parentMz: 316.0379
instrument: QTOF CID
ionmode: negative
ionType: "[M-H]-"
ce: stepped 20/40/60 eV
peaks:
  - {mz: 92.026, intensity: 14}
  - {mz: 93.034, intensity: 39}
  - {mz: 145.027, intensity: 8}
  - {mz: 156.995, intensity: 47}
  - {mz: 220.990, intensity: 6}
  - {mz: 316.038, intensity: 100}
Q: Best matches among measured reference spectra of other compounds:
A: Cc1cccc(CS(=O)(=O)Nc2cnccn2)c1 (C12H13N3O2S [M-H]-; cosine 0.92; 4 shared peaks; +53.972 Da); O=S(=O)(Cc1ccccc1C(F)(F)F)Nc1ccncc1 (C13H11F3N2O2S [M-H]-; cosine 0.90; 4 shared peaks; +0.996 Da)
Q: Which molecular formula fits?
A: C12H10F3N3O2S
Q: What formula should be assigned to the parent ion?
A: C12H9F3N3O2S-
Q: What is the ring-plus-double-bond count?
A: 8
Q: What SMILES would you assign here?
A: O=S(=O)(Cc1ccccc1C(F)(F)F)Nc1cnccn1
